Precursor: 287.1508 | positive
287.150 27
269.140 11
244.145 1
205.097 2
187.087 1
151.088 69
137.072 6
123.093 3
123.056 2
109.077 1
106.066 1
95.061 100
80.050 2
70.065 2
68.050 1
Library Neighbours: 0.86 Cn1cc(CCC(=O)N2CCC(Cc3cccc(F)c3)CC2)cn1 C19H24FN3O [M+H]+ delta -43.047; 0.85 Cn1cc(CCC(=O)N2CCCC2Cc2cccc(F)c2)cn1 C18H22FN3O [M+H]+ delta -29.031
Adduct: [M+H-CH3OH]+
Neutral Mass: 318.1692
Candidate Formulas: C9H22N10OS (-0.4 ppm), C16H22N4O3 (+1.7 ppm), C10H24F2N4O5 (-5.5 ppm); 23 CHNOPSFCl formulas within 10 ppm
Formula: C16H22N4O3
Fragments: 269.140 C15H17N4O+; 151.088 C8H11N2O+; 95.061 C5H7N2+
Rdbe: 8
Groups: methoxy; urea; pyrrolidine; furan; pyrazole
Smiles: COCc1ccc(C2CCCN2C(=O)NCc2cnn(C)c2)o1
Instrument: Bruker timsTOF Pro 2
Collision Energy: 20/40/60 eV combined
Ccs: 160.2
